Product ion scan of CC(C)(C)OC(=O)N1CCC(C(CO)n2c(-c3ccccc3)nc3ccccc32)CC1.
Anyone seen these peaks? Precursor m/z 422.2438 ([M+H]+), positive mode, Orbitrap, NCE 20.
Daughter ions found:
Mz = 128.1065, abundance = 10, annotation = C7H14NO+; Mz = 195.0915, abundance = 7, annotation = C13H11N2+; Mz = 322.1913, abundance = 4, annotation = C20H24N3O+; Mz = 366.1806, abundance = 100, annotation = C21H24N3O3+; Mz = 422.2436, abundance = 58, annotation = C25H32N3O3+
